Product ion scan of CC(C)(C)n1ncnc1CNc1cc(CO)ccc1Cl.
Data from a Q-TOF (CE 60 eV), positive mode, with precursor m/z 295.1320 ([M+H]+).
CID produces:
77.0397;0.16 C6H5+, 104.0503;0.19 C7H6N+, 131.0612;1.00, 140.0272;0.15 C7H7ClN+, 158.0720;0.35, 170.0377;0.27 C8H9ClNO+, 184.0756;0.46, 185.0826;0.39 C10H9N4+.
